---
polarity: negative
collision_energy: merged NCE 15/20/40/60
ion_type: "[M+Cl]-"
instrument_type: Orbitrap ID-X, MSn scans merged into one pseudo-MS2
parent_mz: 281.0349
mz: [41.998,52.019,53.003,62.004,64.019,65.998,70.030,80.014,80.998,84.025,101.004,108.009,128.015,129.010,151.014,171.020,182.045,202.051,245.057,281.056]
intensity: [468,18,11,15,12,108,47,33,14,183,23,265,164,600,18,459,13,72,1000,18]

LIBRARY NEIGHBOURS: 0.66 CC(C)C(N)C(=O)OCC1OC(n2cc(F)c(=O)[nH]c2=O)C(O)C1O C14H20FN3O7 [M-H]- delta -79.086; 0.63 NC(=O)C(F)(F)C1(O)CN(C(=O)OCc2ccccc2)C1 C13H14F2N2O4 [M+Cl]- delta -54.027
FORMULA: C9H11FN2O5
FRAGMENTS: 245.057 C9H10FN2O5-, 129.010 C4H2FN2O2-, 41.998 CNO-
DIAGNOSTIC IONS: 41.998 = cyanate
GROUPS: alcohol, pyrimidine, aryl fluoride
SMILES: CC1OC(n2cc(F)c(=O)[nH]c2=O)C(O)C1O
NAME: doxifluridine
